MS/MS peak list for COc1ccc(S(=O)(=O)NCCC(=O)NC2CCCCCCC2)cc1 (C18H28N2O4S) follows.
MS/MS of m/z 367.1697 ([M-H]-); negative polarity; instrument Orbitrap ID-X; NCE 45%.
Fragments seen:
high, 30-100%: [186.0225 [C7H8NO3S-] / 168.1389 [C10H18NO-] / 58.0294 [C2H4NO-]]
mid, 5-30%: [367.1693 [C18H27N2O4S-] / 184.0069 [C7H6NO3S-] / 171.0123 [C7H7O3S-] / 170.9988 [C6H5NO3S-] / 107.0375 [C6H5NO-] / 41.9981 [CNO-]]
low, 0-5%: [166.1230 [C10H16NO-] / 150.1277 / 63.9619 [O2S-]]
